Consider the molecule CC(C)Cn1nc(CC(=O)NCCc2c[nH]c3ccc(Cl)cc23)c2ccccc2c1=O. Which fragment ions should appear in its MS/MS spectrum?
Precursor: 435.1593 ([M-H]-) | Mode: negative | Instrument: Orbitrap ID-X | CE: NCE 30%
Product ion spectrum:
strong (>30%): 41.9979 [CNO-] 193.0522 215.1172 [C13H15N2O-] 219.0314
medium (5-30%): 102.0340 158.0472 [C9H6N2O-] 241.0966 [C14H13N2O2-] 435.1571 [C24H24ClN4O2-]
